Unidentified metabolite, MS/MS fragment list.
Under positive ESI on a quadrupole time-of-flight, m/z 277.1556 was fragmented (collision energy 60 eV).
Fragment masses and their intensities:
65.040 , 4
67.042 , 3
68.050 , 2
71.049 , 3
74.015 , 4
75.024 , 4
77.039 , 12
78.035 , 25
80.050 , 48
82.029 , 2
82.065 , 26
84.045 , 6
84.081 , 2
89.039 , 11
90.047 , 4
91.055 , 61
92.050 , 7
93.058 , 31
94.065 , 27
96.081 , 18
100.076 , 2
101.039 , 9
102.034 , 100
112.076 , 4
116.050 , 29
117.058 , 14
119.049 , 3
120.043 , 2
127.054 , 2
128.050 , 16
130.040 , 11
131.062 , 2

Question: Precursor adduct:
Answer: [M+H]+
Question: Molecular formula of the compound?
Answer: C15H20N2O3
Question: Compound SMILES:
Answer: COC1CN(CCOc2cccc(C#N)c2)CC1OC
